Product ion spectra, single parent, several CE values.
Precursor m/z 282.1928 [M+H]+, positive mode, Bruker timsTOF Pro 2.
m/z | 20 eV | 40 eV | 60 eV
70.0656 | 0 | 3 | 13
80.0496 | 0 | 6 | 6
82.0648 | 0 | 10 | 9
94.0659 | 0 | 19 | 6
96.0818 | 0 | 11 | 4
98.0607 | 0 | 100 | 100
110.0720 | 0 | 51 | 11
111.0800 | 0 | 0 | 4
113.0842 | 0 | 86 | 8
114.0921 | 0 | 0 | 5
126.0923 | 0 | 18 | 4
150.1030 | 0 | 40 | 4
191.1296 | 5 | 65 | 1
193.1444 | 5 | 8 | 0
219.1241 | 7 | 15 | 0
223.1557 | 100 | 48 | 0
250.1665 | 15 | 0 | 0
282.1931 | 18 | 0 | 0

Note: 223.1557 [C11H19N4O+] is the top peak at low CE, replaced by 98.0607 [C5H8NO+] once the energy is high.
{"fragments": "250.1665 C12H20N5O+; 223.1557 C11H19N4O+; 219.1241 C11H15N4O+; 191.1296 C10H15N4+; 150.1030 C8H12N3+; 126.0923 C7H12NO+; 110.0720 C5H8N3+; 98.0607 C5H8NO+", "formula": "C13H23N5O2", "smiles": "C(OC)C1(C(=O)NC)CCCN1Cc1n[nH]c(CC)n1"}
